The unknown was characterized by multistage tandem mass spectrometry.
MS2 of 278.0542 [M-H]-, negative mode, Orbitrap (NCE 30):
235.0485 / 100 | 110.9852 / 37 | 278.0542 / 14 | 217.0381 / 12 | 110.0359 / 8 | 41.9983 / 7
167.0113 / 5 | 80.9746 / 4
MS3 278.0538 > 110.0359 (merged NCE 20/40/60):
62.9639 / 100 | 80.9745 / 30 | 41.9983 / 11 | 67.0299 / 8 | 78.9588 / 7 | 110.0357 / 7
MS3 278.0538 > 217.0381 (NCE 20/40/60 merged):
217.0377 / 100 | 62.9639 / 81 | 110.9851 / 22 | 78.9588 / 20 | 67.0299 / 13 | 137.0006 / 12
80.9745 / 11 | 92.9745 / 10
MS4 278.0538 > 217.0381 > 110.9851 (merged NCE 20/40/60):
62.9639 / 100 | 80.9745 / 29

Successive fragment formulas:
C8H13N3O6P- -(C4H9O5P)-> C4H4N3O-
C8H13N3O6P- -(CH3NO2)-> C7H10N2O4P- -(C6H6N2)-> CH4O4P-
Formula	C8H14N3O6P
Class	Organoheterocyclic compounds > Diazines > Pyrimidines and pyrimidine derivatives
Name	Cidofovir
Smiles	c1cn(CC(CO)OCP(=O)(O)O)c(=O)nc1N
